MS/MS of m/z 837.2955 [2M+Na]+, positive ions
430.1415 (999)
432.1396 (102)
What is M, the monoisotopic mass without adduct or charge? 407.1515
Formula: C19H25N3O5S
Which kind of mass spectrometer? Bruker timsTOF Pro 2
CE: 20/40/60 eV combined
CCS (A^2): 272.5
